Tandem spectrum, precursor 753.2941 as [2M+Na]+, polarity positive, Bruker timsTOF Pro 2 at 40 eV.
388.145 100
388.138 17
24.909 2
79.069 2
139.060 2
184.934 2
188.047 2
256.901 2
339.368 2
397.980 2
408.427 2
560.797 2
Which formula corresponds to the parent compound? C21H20FN3O2. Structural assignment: O=C(CCCc1nc2ccccc2c(=O)[nH]1)N1CCc2cc(F)ccc2C1.
